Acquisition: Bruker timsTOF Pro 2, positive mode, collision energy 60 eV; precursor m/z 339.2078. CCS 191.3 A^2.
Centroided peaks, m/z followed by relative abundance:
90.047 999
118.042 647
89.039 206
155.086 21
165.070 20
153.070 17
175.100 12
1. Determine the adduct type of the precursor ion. [M+H]+
2. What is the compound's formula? C21H26N2O2
3. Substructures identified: amide; tertiary amine; benzene ring
4. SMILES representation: CCN1CCCN(C(=O)c2ccc(COc3ccccc3)cc2)CC1
5. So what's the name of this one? 1-ethyl-4-[4-(phenoxymethyl)benzoyl]-1,4-diazepane
